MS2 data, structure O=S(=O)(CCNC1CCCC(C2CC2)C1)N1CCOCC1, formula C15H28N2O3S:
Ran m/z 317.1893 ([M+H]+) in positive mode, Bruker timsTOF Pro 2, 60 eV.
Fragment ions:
<mz>65.0387 67.0543 70.0655 77.0386 79.0544 81.0699 88.0758 95.0861</mz>
<intensity>0.04 0.16 0.07 0.14 0.57 1.00 0.29 0.05</intensity>
<ann>"C5H5+" "C5H7+" "C4H8N+" "C6H5+" "C6H7+" "C6H9+" "C4H10NO+" "C7H11+"</ann>
